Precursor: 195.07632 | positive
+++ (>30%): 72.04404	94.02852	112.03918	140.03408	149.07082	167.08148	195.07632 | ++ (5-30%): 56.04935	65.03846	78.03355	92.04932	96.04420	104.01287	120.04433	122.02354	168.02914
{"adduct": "[M+H]+", "formula": "C9H10N2O3", "fragments": "167.08148 C8H11N2O2+, 149.07082 C8H9N2O+, 120.04433 C7H6NO+, 96.04420 C5H6NO+, 94.02852 C5H4NO+, 92.04932 C6H6N+, 78.03355 C5H4N+, 72.04404 C3H6NO+", "groups": "carboxylic acid; amide; pyridine", "smiles": "CN(C)C(=O)c1cccc(C(=O)O)n1", "instrument": "Orbitrap ID-X, MSn scans merged into one pseudo-MS2", "collision_energy": "stepped or merged NCE 20/30/40/60"}
